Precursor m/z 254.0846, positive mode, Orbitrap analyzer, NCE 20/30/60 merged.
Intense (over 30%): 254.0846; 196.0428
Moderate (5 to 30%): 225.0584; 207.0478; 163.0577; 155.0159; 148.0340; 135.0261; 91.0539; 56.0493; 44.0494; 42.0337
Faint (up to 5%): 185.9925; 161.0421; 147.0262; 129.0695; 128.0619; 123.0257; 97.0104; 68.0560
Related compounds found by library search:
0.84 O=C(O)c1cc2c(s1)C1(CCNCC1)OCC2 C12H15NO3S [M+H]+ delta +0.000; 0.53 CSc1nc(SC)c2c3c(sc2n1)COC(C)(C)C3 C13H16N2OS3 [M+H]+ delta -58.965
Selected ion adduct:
[M+H]+
Provide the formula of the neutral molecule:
C12H15NO3S
What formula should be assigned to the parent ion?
C12H16NO3S+
Structure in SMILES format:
O=C(O)c1cc2c(s1)CCOC21CCNCC1
What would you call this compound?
6',7'-dihydrospiro[piperidine-4,4'-thieno[3,2-c]pyran]-2'-carboxylic acid
